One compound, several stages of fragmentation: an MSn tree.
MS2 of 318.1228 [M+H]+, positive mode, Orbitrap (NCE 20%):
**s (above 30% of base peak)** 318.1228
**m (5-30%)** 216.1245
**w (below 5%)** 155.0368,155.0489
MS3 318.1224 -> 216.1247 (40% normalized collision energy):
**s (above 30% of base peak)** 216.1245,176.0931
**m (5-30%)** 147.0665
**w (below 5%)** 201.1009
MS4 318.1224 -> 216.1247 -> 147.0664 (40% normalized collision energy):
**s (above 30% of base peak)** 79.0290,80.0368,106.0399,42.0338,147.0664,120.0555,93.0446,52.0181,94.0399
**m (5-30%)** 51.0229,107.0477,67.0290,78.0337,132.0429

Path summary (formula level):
C14H17ClN7+ -(C3H3ClN2)-> C11H14N5+ -(C4H7N)-> C7H7N4+
{"formula": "C14H16ClN7", "smiles": "Cc1nc(N2CC(Cn3cc(Cl)cn3)C2)c2cnn(C)c2n1"}
